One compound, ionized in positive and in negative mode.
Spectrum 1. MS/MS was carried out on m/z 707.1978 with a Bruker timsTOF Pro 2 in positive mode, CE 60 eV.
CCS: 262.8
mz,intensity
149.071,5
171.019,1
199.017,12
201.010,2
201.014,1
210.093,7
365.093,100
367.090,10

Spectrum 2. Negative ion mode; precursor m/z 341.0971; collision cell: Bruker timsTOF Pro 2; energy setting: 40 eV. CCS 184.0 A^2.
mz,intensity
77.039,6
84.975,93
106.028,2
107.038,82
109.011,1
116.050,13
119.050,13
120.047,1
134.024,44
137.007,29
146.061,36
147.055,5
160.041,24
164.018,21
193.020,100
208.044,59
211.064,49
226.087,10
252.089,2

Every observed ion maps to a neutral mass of 342.1043 from 707.1978 as [2M+Na]+; 342.1044 from 341.0971 as [M-H]-.
Formula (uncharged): C18H18N2O3S. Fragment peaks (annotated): from the [M-H]- precursor, 208.044 C10H10NO2S-, 193.020 C9H7NO2S-, 134.024 C7H4NO2-, 107.038 C6H5NO-, 84.975 C3HOS-. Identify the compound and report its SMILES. COc1ccc(NC(=O)C2CSCN2C(=O)c2ccccc2)cc1.
